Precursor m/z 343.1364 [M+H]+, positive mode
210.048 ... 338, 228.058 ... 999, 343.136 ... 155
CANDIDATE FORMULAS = C18H16F2N4O (-0.3 ppm), C14H28Cl2N2OS (-2.4 ppm), C11H22N2O10 (+4.9 ppm); 36 CHNOPSFCl formulas within 5 ppm
FORMULA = C18H16F2N4O
PRECURSOR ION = C18H17F2N4O+
SMILES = Cc1cc(C(F)F)n2ncc(C(=O)N3CCc4ccccc4C3)c2n1
INSTRUMENT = Orbitrap ID-X
COLLISION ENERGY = NCE 20
